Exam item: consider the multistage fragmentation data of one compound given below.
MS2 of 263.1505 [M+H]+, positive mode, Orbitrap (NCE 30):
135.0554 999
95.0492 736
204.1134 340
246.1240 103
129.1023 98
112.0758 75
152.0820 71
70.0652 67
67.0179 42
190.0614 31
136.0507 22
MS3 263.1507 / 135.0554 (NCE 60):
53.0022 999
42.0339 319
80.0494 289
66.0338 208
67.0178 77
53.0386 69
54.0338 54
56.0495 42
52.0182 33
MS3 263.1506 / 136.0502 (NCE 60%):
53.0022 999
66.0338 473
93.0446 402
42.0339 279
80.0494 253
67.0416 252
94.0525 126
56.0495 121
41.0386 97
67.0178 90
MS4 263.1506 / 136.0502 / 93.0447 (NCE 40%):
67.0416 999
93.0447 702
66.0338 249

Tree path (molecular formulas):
C13H19N4O2+, minus C6H12N2O gives C7H7N2O+
C13H19N4O2+, minus C7H13NO gives C6H6N3O+, minus CHNO gives C5H5N2+
- Formula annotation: C13H18N4O2
- Tentative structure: C1CCC1(CC(N)=O)NC(=O)c1cnc(C)nc1C
